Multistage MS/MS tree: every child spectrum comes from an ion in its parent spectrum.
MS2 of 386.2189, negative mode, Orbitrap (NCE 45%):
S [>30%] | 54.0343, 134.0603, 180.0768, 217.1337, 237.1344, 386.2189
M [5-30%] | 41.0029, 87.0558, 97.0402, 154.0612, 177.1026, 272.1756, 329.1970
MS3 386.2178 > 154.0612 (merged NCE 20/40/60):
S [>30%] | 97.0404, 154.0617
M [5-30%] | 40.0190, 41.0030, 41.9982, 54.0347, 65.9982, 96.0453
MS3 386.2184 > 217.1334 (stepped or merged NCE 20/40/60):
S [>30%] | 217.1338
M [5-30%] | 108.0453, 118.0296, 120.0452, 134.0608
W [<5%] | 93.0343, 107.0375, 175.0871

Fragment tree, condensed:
C20H28N5O3- -(C14H20N2O)-> C6H8N3O2-
C20H28N5O3- -(C9H13O3)-> C11H15N5-
Adduct	[M-H]-
Formula	C20H29N5O3
Name	urapidil
Smiles	COc1ccccc1N1CCN(CCCNc2cc(=O)n(C)c(=O)n2C)CC1
